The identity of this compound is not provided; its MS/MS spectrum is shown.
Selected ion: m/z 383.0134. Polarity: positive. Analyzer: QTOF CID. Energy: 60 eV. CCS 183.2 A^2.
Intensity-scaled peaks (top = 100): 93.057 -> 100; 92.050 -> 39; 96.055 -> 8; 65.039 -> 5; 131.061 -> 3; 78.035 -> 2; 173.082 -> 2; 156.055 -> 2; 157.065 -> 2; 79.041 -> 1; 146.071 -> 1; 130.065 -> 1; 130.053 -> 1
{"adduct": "[M+H]+", "neutral_mass": "382.0058", "precursor_ion": "C15H13Cl2N4O2S+", "fragments": "96.055 C4H6N3+, 93.057 C6H7N+, 92.050 C6H6N+", "formula": "C15H12Cl2N4O2S", "rdbe": "11", "groups": "aniline nitrogen, sulfonamide, benzene ring, pyridine, pyrazole, aryl chloride", "smiles": "O=S(=O)(Nc1ccn(Cc2ccccn2)n1)c1cc(Cl)cc(Cl)c1"}
